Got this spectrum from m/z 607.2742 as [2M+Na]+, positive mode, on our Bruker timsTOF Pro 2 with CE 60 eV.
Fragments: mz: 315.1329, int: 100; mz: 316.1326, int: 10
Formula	C15H20N2O4
Smiles	COc1cc(C(=O)N2CCCC(O)(C(N)=O)C2)ccc1C
